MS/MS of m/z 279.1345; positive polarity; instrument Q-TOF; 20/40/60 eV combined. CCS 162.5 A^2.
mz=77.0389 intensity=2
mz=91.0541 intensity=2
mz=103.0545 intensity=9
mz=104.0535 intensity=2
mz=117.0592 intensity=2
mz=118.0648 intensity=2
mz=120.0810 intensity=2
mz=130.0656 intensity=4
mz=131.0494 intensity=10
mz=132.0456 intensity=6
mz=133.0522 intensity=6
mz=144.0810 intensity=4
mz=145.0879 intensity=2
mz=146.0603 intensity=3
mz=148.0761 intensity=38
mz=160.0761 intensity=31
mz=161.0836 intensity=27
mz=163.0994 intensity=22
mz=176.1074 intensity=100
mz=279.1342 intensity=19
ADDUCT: [M+H]+
NEUTRAL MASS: 278.1267
FORMULA: C14H18N2O4
FRAGMENTS: 176.1074 C11H14NO+; 163.0994 C10H13NO+; 161.0836 C10H11NO+; 160.0761 C10H10NO+; 148.0761 C9H10NO+; 132.0456 C8H6NO+; 131.0494 C9H7O+; 103.0545 C8H7+
SMILES: c1(OC)cccc2c1N(CC(=O)NCC(=O)O)CCC2
